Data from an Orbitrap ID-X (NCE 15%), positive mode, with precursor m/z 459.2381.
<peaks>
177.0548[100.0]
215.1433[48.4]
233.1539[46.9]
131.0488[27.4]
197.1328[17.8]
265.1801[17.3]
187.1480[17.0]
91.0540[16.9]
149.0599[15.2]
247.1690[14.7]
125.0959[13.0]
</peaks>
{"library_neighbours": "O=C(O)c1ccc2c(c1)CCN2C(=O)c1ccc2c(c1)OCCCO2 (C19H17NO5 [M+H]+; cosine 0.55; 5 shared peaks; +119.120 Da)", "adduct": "[M+H]+", "formula": "C26H34O7", "class": "Lipids and lipid-like molecules > Fatty Acyls > Fatty acids and conjugates", "groups": "carboxylic acid; ester; methoxy; epoxide; prenyl", "name": "fumagillin", "smiles": "O(C)C1C(OC(=O)C=CC=CC=CC=CC(=O)O)CCC2(CO2)C1C1(C)OC1CC=C(C)C"}
